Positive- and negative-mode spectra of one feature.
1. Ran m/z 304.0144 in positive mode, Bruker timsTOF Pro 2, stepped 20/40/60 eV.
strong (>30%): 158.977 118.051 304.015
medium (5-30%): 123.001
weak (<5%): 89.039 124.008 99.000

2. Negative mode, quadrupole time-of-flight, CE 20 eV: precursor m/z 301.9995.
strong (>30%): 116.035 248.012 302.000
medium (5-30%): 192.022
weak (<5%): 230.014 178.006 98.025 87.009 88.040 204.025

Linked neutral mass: 303.0071 from 304.0144 as [M+H]+; 303.0068 from 301.9995 as [M-H]-
- What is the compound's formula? C12H11Cl2NO4
- Peak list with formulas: from the [M+H]+ precursor, 158.977 C7H5Cl2+, 123.001 C7H4Cl+, 118.051 C4H8NO3+
- 2D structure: O=C(Cc1c(Cl)cccc1Cl)N1CC(O)(C(=O)O)C1
